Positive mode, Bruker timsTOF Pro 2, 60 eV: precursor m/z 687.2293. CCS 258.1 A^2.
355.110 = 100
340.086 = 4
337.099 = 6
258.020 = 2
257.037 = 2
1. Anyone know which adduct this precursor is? [2M+Na]+
2. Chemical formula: C17H20N2O3S
3. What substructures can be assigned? amide, alcohol, methoxy, benzene ring, thiazole
4. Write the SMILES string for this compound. c1ccc(-c2nc(C(=O)NC3(CO)CCCC3)cs2)c(OC)c1
5. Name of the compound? N-[1-(hydroxymethyl)cyclopentyl]-2-(2-methoxyphenyl)-1,3-thiazole-4-carboxamide
